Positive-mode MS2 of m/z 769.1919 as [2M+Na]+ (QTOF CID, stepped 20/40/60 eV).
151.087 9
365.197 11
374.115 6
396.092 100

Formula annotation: C17H19N5OS2. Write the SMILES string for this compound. Cc1cnc(C2CCN(C(=O)c3csc(-c4cnn(C)c4)n3)CC2)s1.
